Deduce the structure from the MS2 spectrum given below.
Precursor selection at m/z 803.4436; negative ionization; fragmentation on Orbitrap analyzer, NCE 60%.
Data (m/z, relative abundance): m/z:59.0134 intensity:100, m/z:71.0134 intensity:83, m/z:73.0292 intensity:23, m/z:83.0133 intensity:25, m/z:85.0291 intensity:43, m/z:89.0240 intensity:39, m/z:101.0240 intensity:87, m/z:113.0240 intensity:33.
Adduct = [M+HCOO]-
Precursor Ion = C40H67O16-
Formula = C39H66O14
Name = Anemarrhenasaponin I
Smiles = CC(C)CCC1(O)OC2C(O)C3C4CCC5CC(OC6OC(CO)C(O)C(O)C6OC6OC(CO)C(O)C(O)C6O)CCC5(C)C4CCC3(C)C2C1C
Reported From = Anemarrhena asphodeloides
